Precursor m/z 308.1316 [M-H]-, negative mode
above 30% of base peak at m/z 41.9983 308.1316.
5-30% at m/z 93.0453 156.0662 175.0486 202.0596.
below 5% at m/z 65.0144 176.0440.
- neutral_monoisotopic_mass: 309.1399
- Give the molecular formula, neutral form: C16H23NO3S
- Precursor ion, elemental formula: C16H22NO3S-
- Give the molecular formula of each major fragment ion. 156.0662 C7H10NO3-, 41.9983 CNO-
- Fingerprint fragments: 41.9983 = cyanate
- What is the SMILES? O=C(NCC1(O)CCOCC1)C1(c2cccs2)CCCC1
- Instrument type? Orbitrap ID-X, MSn scans merged into one pseudo-MS2
- Collision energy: stepped or merged NCE 20/30/40/60
